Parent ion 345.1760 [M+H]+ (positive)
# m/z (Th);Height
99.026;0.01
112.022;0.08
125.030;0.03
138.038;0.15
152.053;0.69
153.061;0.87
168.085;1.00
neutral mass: 344.1682
candidate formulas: C15H25FN4O2S (+1.4 ppm), C12H23F3N4O4 (+4.6 ppm), C9H26Cl2N10 (-9.2 ppm), C11H21FN10S (+9.3 ppm); 50 CHNOPSFCl formulas within 10 ppm
formula: C15H25FN4O2S
fragments: 168.085 C9H14NS+, 112.022 C5H6NS+
smiles: CC(C)(C)c1csc(C(C)NC(=O)NC(C)C(=O)NCCF)n1
instrument: Bruker timsTOF Pro 2
collision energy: 60 eV
ccs: 184.4
